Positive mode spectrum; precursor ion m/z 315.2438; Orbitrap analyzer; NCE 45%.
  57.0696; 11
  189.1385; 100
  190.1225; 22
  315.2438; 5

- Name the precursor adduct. [M+H]+
- What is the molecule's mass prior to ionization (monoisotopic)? 314.2358
- Neutral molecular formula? C20H30N2O
- Which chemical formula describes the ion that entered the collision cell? C20H31N2O+
- Peak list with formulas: 189.1385 C12H17N2+, 57.0696 C4H9+
- Marker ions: 57.0696 = butyl cation
- Rings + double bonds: 7
- Proposed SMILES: CCCC(CCC)C(=O)Nc1c2c(nc3c1CCC3)CCCC2
- Known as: N-{1H,2H,3H,5H,6H,7H,8H-CYCLOPENTA[B]QUINOLIN-9-YL}-2-PROPYLPENTANAMIDE
